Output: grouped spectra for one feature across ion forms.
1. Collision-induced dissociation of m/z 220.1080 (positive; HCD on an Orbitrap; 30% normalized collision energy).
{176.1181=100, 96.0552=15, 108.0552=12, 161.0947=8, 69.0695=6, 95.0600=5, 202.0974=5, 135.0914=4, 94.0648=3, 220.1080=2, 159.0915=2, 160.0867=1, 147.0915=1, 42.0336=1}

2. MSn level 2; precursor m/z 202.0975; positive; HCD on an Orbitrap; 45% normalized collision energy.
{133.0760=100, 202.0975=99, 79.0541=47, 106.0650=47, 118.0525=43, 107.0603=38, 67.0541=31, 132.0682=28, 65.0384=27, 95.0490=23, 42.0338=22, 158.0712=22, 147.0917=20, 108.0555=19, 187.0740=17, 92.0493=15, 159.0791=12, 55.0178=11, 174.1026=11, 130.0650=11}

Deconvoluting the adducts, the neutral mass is 219.1007 from 220.1080 as [M+H]+, 219.1008 from 202.0975 as [M+H-H2O]+.
Q: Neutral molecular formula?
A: C11H13N3O2
Q: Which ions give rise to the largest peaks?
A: from the [M+H]+ precursor, 202.0974 C11H12N3O+, 176.1181 C10H14N3+, 161.0947 C9H11N3+
Q: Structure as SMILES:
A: Cc1cc(C(=O)O)c(C)n1-c1cnn(C)c1
